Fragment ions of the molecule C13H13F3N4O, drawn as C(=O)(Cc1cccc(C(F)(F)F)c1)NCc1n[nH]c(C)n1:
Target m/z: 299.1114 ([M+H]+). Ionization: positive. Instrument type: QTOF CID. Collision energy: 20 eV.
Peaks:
(96.0561, 43) [C4H6N3+];(113.0827, 100) [C4H9N4+];(159.0419, 8) [C8H6F3+];(279.1055, 10) [C13H13F2N4O+];(281.1009, 10) [C13H12F3N4+];(299.1118, 67) [C13H14F3N4O+]
